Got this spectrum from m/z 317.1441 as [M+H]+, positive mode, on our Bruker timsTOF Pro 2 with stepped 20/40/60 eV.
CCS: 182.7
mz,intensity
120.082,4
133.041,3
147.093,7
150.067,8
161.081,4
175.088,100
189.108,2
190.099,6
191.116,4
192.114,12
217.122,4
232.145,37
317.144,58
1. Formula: C16H20N4OS
2. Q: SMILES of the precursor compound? CC(C)(NC(=O)c1ccc(N2CCCC2)nc1)c1nccs1
